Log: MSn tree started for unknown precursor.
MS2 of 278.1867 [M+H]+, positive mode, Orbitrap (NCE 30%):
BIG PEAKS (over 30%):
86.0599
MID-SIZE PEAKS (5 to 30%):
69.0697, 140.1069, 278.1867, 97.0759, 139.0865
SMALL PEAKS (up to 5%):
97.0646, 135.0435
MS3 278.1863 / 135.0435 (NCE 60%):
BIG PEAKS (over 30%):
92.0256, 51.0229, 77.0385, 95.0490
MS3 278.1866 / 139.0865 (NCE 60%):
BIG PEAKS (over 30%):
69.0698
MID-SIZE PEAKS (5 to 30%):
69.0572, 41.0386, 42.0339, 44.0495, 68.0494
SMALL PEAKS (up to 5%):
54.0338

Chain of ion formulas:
C15H24N3O2+, minus C7H17N3 gives C8H7O2+
C15H24N3O2+, minus C8H13NO gives C7H11N2O+
FORMULA: C15H23N3O2
SMILES: Cc1n[nH]c(C)c1C1COCCN1C(=O)C1CCCC1
